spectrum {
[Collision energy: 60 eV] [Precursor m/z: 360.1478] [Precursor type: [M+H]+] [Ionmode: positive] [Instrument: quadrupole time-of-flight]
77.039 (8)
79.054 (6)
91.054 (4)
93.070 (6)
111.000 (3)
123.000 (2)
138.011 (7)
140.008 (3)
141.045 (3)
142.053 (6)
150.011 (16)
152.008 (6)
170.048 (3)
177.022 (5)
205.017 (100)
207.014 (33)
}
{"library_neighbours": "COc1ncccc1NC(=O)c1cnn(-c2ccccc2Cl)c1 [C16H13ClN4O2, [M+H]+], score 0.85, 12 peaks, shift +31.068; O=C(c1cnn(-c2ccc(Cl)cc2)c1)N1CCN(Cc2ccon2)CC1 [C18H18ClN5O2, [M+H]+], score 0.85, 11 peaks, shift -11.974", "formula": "C19H22ClN3O2", "smiles": "O=C(c1cn(-c2cccc(Cl)c2)cn1)N1CCC12CCC(CO)CC2", "name": "{1-[1-(3-chlorophenyl)-1H-imidazole-4-carbonyl]-1-azaspiro[3.5]nonan-7-yl}methanol"}
